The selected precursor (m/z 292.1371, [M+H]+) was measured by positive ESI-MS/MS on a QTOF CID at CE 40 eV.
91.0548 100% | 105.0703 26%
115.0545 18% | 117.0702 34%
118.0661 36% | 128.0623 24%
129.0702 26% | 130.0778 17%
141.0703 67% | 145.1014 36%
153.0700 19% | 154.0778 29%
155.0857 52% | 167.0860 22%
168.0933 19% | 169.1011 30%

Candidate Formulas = C14H15F2N5 (+0.9 ppm), C16H21NO2S (+1.8 ppm), C13H22FNO3S (-2.1 ppm), C12H21NO7 (-6.8 ppm), C10H21ClF3N3O (-9.3 ppm); 20 CHNOPSFCl formulas within 10 ppm
Formula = C16H21NO2S
Diagnostic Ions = 91.0548 = benzyl/tropylium
Smiles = C#CCCCS(=O)(=O)N1CC(C)(C)C1c1ccccc1
Name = 3,3-dimethyl-1-(pent-4-yne-1-sulfonyl)-2-phenylazetidine
